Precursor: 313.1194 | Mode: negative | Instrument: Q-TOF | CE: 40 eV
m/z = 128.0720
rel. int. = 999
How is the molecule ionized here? [M-H]-
State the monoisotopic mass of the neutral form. 314.1267
Formula: C17H18N2O4
Output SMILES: O=C(O)C1CCCCN1C(=O)Cc1coc(-c2ccccc2)n1
